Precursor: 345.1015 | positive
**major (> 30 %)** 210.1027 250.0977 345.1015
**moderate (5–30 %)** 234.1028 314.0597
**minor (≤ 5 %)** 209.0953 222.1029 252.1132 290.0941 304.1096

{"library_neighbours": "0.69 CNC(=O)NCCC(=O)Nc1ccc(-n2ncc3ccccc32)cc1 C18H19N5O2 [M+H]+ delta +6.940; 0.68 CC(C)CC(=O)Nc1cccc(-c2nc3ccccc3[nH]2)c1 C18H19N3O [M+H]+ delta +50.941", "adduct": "[M+H]+", "candidate_formulas": "C16H16N4O3S (-0.3 ppm), C11H19F2N2O6P (-1.9 ppm), C9H10F6N8 (+2.8 ppm); 45 CHNOPSFCl formulas within 5 ppm", "formula": "C16H16N4O3S", "precursor_ion": "C16H17N4O3S+", "neutral_losses": "CH5N (methylamine) to 314.0597", "smiles": "CNS(=O)(=O)CC(=O)Nc1ccc(-n2ncc3ccccc32)cc1", "instrument": "Orbitrap ID-X", "collision_energy": "NCE 20"}
